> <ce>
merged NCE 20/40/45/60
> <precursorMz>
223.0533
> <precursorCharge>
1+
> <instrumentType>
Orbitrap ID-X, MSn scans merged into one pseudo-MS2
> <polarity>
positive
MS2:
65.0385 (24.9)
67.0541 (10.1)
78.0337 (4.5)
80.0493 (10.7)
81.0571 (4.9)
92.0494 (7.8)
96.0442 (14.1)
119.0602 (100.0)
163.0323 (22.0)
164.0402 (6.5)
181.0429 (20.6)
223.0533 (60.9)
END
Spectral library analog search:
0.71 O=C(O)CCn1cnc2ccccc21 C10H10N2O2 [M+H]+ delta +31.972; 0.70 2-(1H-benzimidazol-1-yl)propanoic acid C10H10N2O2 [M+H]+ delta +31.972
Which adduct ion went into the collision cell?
[M+H]+
Formula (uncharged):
C10H10N2O2S
Give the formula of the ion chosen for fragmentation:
C10H11N2O2S+
Assign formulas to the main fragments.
181.0429 C8H9N2OS+, 164.0402 C8H8N2S+, 163.0323 C8H7N2S+
Top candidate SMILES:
Cc1cc(C)c2c(N)c(C(=O)O)sc2n1
